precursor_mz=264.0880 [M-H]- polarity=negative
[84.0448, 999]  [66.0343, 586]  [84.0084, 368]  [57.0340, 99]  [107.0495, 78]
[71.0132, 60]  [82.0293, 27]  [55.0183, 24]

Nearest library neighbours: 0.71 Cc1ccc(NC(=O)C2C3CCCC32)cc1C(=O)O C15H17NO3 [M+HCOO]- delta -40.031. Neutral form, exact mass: 265.0950. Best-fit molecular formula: C13H15NO5. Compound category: Organic acids and derivatives > Carboxylic acids and derivatives. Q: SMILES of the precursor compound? O=C(O)C1CC(O)CN1C(=O)OCc1ccccc1. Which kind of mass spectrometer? Orbitrap ID-X. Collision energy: 60% (normalized).
